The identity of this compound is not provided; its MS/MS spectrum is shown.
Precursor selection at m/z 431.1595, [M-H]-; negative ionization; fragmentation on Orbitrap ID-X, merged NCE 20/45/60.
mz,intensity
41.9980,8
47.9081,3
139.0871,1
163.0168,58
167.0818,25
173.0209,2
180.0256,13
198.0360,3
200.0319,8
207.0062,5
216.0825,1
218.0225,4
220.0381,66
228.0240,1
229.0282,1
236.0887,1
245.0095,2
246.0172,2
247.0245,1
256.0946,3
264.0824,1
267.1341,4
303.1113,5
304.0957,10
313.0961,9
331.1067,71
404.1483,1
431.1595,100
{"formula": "C20H24F4N2O4", "smiles": "CC(C)(C)OC(=O)N1CCC(C(=O)NCC(=O)c2ccc(F)c(C(F)(F)F)c2)CC1"}
